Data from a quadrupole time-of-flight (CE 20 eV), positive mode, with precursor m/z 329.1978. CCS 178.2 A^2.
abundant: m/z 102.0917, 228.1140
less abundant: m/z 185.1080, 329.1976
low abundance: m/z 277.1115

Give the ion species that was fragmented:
[M+H]+
Formula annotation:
C18H24N4O2
Which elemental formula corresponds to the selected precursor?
C18H25N4O2+
Which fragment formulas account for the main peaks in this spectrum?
228.1140 C13H14N3O+; 185.1080 C12H13N2+; 102.0917 C5H12NO+
Substructures:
alcohol; urea; benzene ring; pyrrolidine; pyrazole
Compound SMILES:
Cc1cc(C)n(-c2ccccc2CNC(=O)N2CCCC2CO)n1
